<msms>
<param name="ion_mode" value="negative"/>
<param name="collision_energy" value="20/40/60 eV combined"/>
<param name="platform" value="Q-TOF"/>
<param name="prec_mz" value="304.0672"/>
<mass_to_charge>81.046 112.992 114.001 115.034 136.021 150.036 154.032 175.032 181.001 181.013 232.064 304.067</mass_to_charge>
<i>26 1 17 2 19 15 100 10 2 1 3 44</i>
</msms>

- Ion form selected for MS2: [M-H]-
- Top-ranked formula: C13H12FN5OS
- Interpreted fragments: 150.036 C8H5FNO-, 136.021 C7H3FNO-
- Structure, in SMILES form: Nc1nnc(SCc2nc3cc(F)ccc3o2)n1C1CC1
